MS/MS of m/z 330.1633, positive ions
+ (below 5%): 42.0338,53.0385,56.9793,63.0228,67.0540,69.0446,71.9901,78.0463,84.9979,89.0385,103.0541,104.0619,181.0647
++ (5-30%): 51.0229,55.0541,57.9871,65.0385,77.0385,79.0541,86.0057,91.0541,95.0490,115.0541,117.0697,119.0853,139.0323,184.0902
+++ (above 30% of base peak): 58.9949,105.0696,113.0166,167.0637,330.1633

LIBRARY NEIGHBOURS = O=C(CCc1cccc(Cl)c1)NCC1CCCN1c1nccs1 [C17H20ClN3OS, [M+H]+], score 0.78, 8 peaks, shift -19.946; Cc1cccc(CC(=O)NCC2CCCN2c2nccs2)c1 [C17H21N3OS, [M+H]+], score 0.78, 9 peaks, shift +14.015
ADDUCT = [M+H]+
NEUTRAL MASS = 329.1562
FORMULA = C18H23N3OS
FRAGMENTS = 184.0902 C8H14N3S+; 167.0637 C8H11N2S+; 119.0853 C9H11+; 113.0166 C4H5N2S+; 105.0696 C8H9+; 95.0490 C6H7O+; 91.0541 C7H7+; 86.0057 C3H4NS+
SMILES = Cc1ccccc1CCC(=O)NC1CCN(c2nccs2)CC1
INSTRUMENT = Orbitrap ID-X, MSn scans merged into one pseudo-MS2
COLLISION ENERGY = NCE 20/40/45/60 merged
